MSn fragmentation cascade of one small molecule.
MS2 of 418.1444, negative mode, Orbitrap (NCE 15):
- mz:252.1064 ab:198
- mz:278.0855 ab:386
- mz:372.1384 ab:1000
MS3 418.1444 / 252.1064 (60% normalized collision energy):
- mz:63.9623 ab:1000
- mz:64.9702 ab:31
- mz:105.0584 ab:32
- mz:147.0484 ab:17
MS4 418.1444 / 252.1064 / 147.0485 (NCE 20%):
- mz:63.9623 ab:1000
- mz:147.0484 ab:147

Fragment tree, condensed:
C20H24N3O5S-, minus C7H6N2O3 gives C13H18NO2S-, minus C7H7N gives C6H11O2S-
Which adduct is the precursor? [M+HCOO]-. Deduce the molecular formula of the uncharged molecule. C19H23N3O3S. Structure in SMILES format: O=C(Nc1cccnc1)Nc1cccc(CS(=O)(=O)C2CCCCC2)c1.
